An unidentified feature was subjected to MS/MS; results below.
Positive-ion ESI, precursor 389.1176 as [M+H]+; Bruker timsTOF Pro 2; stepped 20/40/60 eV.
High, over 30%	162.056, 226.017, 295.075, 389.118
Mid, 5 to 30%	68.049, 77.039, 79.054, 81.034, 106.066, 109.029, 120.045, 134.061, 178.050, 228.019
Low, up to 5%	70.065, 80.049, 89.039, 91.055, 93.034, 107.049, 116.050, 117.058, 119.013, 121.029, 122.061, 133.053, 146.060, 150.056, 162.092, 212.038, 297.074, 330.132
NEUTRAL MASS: 388.1093
DIAGNOSTIC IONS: 77.039 = phenyl, 70.065 = pyrrolinium (proline/pyrrolidine immonium)
FORMULA: C19H20N2O5S
RDBE: 11
GROUPS: lactam; sulfonamide; benzene ring; pyrrolidine
SMILES: O=C1NCCOc2ccc(S(=O)(=O)N3CCC(Oc4ccccc4)C3)cc21
NAME: 7-{[(3R)-3-phenoxypyrrolidin-1-yl]sulfonyl}-2,3,4,5-tetrahydro-1,4-benzoxazepin-5-one
